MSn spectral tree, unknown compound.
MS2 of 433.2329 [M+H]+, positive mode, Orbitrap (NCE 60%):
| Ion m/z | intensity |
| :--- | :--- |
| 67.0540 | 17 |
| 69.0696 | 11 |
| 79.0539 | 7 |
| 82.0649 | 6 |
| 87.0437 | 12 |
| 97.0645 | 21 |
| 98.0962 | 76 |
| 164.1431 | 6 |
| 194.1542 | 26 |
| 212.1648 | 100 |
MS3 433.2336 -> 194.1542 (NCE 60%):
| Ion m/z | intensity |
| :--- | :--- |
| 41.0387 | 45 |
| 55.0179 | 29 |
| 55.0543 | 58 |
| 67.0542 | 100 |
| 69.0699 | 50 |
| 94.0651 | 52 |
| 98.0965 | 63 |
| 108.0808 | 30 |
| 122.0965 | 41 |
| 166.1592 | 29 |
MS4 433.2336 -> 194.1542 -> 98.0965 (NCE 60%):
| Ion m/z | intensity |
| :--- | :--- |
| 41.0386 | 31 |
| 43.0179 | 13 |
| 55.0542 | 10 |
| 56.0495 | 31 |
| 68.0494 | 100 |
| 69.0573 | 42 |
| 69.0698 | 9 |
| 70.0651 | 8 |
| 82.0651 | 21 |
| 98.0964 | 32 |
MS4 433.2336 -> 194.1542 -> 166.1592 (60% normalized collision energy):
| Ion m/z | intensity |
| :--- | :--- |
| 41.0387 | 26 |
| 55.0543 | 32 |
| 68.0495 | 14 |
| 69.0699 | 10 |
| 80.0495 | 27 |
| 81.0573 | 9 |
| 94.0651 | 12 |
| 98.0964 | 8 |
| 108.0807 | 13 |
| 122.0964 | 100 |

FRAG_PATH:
C23H33N2O6+ -(C11H13NO5)-> C12H20NO+ -(C6H8O)-> C6H12N+
C23H33N2O6+ -(C11H13NO5)-> C12H20NO+ -(CO)-> C11H20N+
Question: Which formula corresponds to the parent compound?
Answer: C23H32N2O6
Question: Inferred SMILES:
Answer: OC1(CN2CCC(COc3noc4cccc(OC5CCOC5)c34)CC2)CCOCC1
